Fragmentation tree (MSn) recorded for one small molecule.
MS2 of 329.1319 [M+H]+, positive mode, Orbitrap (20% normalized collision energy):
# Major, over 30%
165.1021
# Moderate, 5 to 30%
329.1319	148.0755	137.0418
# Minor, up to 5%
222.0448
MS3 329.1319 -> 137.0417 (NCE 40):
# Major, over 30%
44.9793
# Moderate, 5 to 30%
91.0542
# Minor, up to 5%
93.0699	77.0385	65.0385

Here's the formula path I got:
C18H21N2O2S+ -(C10H12N2O2)-> C8H9S+
Formula: C18H20N2O2S
Smiles: COc1cc(C=NNC(=O)CSc2ccccc2C)ccc1C
